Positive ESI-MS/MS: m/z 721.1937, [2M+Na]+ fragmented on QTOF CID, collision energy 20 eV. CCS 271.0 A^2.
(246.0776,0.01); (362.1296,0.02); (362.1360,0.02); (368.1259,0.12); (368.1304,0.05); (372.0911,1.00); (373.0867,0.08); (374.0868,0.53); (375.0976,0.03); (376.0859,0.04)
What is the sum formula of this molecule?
C17H20ClN3OS
